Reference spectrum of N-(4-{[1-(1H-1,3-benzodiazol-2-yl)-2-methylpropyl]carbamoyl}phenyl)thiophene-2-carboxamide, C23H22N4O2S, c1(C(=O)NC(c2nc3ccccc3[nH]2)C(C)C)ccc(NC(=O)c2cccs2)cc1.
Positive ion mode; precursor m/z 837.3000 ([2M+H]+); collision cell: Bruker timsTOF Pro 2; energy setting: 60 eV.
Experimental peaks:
peaks <- data.frame(mzs = c(110.991, 173.108, 230.027, 419.154),
  intensities = c(5, 36, 100, 41),
  ion = c("C5H3OS+", "C11H13N2+", "C12H8NO2S+", "C23H23N4O2S+"))
Ion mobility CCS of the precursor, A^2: 289.4
